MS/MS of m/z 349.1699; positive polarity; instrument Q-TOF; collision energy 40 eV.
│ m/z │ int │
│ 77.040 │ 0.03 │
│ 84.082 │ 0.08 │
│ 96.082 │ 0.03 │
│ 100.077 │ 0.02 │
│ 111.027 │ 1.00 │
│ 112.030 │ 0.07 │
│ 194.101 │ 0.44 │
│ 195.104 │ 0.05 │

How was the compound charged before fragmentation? [M+H]+. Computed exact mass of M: 348.1620. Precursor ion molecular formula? C17H25N4O2S+. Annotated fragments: 194.101 C11H16NS+, 111.027 C6H7S+, 84.082 C5H10N+. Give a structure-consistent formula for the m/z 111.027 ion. C6H7S+. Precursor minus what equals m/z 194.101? C6H9N3O2. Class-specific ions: 84.082 = tetrahydropyridinium (piperidine type). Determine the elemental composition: C17H24N4O2S. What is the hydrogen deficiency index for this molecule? 8. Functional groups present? ester; tertiary amine; piperidine; thiophene; pyrazole. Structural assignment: CCOC(=O)c1c[nH]n(C2CCN(CCc3cccs3)CC2)c1=N.
